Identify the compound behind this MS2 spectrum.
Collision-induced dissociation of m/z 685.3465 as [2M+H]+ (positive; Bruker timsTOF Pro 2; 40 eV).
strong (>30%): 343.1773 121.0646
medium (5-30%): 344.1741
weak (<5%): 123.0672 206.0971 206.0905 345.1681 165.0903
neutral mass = 342.1692
precursor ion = C36H45N8O6+
fragments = 343.1773 C18H23N4O3+, 121.0646 C8H9O+
diagnostic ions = 121.0646 = methoxybenzyl
formula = C18H22N4O3
groups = amide, methoxy, benzene ring, piperidine, pyrimidine
smiles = COc1ccc(CNC(=O)C2CCN(c3cc(O)ncn3)CC2)cc1
